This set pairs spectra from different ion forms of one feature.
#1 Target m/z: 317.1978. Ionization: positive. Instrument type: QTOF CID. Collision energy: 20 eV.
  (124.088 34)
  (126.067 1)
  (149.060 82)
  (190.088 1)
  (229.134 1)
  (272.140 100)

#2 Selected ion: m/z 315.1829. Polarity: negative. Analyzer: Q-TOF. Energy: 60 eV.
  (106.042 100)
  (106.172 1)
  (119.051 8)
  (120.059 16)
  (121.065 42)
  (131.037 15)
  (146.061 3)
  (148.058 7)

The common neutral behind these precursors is 316.1905 from 317.1978 as [M+H]+; 316.1902 from 315.1829 as [M-H]-.
Q: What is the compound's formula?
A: C17H24N4O2
Q: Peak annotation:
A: from the [M-H]- precursor, 146.061 C9H8NO-, 121.065 C8H9O-, 119.051 C8H7O-
Q: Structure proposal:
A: CCc1ccc(C(=O)NCC(c2cnn(C)c2)N(C)C)c(O)c1
